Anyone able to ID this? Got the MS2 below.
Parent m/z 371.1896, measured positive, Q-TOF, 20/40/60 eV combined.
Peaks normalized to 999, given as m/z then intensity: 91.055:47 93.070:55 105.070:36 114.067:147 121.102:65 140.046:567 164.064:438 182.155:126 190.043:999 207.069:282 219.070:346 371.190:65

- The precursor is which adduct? [M+H]+
- Deduce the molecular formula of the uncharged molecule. C17H24F2N4O3
- Propose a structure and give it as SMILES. FC(F)Oc1cc(NC(=O)N2CC3(CCC3)C2C2CCOCC2)nn1C
